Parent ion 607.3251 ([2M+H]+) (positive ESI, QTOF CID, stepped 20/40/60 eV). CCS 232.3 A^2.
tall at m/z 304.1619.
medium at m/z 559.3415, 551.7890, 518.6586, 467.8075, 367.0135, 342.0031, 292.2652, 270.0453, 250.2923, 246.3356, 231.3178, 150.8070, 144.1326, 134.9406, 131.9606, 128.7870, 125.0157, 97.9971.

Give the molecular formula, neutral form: C16H21N3O3
What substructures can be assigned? carboxylic acid, amide, pyridine
Give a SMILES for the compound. O=C(NC1(C(=O)O)CC1)c1ccc(N2CCCCCC2)nc1
